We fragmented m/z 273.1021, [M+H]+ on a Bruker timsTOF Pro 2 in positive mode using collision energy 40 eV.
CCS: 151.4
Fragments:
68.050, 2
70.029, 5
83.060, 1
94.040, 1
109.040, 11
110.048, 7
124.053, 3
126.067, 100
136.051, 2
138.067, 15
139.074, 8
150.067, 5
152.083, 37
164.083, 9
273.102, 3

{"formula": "C10H16N4O3S", "smiles": "COc1ccnc(N2CCN(S(C)(=O)=O)CC2)n1"}
